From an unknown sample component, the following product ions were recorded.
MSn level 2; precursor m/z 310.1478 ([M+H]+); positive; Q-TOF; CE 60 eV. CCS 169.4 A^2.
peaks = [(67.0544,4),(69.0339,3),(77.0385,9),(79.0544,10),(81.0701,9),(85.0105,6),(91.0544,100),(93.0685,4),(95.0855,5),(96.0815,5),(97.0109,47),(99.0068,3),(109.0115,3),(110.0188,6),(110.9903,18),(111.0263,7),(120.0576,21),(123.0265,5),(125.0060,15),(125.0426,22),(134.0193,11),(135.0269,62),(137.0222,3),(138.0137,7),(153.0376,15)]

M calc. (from [M+H]+): 310.1478 - 1.0073 = 309.1405 Da
Accurate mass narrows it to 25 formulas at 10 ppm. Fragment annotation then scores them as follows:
C16H23NO3S +2.1 ppm, 98%
C10H24N5O2PS +5.5 ppm, 84%
C9H20FN7O2S +7.1 ppm, 84%
C16H23NO3S accounts for the largest share of fragment intensity and is selected (+2.1 ppm, RDBE 6).
Product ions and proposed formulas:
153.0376 C8H9OS+, loss of C8H15NO2
135.0269 C8H7S+, loss of C8H17NO3
134.0193 C8H6S+, loss of C8H18NO3
125.0426 C7H9S+, loss of C9H15NO3
120.0576 C8H8O+, loss of C8H16NO2S
110.9903 C5H3OS+, loss of C11H21NO2
91.0544 C7H7+, loss of C9H17NO3S
Which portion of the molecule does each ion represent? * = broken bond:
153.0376 *C(=O)c1sccc1C(C)C
125.0426 *c1sccc1C(C)C
110.9903 *C(=O)c1sccc1*
Note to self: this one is CC(C)c1ccsc1C(=O)N1CCCC(CCC(=O)O)C1, C16H23NO3S.
